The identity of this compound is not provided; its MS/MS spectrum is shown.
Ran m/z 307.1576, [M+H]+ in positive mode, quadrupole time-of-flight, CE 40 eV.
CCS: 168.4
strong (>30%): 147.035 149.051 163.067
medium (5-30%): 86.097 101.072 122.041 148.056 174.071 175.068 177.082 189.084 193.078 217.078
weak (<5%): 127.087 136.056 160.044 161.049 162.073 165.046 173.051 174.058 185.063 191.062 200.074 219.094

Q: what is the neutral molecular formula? C15H19FN4O2. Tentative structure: CN(CC(N)=O)CC1CN(c2cccc(F)c2C#N)CCO1.
